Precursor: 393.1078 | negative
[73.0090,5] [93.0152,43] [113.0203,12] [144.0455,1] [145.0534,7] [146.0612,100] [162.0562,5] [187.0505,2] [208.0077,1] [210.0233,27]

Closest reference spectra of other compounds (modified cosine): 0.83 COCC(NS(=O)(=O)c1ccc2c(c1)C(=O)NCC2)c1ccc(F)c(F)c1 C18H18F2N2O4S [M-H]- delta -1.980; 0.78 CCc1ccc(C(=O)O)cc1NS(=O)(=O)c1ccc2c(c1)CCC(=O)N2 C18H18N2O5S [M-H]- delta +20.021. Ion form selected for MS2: [M-H]-. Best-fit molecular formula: C19H20F2N2O3S. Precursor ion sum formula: C19H19F2N2O3S-. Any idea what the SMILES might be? CC(C)C(NS(=O)(=O)c1ccc2c(c1)C(=O)NCC2)c1ccc(F)cc1F. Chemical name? N-[1-(2,4-difluorophenyl)-2-methylpropyl]-1-oxo-1,2,3,4-tetrahydroisoquinoline-7-sulfonamide. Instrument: Bruker timsTOF Pro 2. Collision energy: 60 eV. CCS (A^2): 184.2.
